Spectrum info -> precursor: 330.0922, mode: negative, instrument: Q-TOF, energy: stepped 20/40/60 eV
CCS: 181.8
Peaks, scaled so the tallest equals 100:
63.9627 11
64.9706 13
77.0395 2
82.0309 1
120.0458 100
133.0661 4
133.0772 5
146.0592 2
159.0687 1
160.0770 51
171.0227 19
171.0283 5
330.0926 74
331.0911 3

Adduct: [M-H]-
Formula: C16H17N3O3S
Smiles: O=C(c1ccccc1)N1CC(S(=O)(=O)NCc2ccccn2)C1
